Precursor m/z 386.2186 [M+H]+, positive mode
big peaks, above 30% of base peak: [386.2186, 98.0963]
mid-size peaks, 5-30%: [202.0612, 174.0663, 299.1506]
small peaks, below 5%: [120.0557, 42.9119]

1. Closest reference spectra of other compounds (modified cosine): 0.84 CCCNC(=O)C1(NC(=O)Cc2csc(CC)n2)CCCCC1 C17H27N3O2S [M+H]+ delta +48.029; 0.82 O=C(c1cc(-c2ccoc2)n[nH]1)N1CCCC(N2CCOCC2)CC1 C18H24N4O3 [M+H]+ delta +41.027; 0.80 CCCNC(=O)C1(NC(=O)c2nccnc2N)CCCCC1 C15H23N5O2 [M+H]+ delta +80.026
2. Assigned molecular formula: C20H27N5O3
3. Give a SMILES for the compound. O=C(CCc1nc(-c2ccccn2)no1)N1CCC(CN2CCOCC2)CC1
4. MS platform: Orbitrap ID-X
5. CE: 20% (normalized)
